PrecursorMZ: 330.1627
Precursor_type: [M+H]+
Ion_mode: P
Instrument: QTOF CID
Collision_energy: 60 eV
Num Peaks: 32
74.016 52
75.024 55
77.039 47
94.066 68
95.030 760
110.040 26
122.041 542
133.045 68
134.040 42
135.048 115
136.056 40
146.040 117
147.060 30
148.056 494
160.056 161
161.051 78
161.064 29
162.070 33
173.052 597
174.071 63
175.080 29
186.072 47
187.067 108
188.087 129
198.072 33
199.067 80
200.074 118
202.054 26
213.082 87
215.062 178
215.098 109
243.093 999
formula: C18H20FN3O2
smiles: O=C(c1nn(-c2ccc(F)cc2)c2c1CCCC2)N1CCOCC1
name: 1-(4-fluorophenyl)-3-(morpholine-4-carbonyl)-4,5,6,7-tetrahydro-1H-indazole
